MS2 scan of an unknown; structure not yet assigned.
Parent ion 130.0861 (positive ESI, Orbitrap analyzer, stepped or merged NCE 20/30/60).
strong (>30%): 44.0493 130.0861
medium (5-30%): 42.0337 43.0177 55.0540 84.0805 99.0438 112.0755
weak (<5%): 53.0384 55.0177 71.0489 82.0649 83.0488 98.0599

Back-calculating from [M+H]+, 130.0861 - 1.0073 yields a neutral mass of 129.0788 Da.
C6H11NO2 is the only composition matching at 5 ppm (delta -1.2 ppm, RDBE 2).
The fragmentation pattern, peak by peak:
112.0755 C6H10NO+, loss of water (H2O)
99.0438 C5H7O2+, loss of methylamine (CH5N)
84.0805 C5H10N+, loss of formic acid (or H2O + CO) (CH2O2)
55.0540 C4H7+, loss of C2H5NO2
44.0493 C2H6N+, loss of C4H6O2
It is 2-(1-methylazetidin-3-yl)acetic acid, C6H11NO2; SMILES string CN1CC(CC(=O)O)C1.
